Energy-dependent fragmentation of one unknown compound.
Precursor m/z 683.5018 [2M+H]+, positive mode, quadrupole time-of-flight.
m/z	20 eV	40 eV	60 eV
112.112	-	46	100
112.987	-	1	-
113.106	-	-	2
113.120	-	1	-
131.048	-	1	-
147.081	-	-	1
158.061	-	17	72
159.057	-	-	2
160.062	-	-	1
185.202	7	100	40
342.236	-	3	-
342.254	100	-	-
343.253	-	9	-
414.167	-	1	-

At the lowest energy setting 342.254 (C21H32N3O+) is the base peak; at the highest, 112.112 (C7H14N+) is.
Q: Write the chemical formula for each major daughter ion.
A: 342.254 C21H32N3O+; 185.202 C11H25N2+; 158.061 C10H8NO+; 112.112 C7H14N+
Q: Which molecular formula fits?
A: C21H31N3O
Q: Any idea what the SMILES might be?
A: CC(C)CN(Cc1c[nH]c(=O)c2ccccc12)CC1CCN(C)CC1
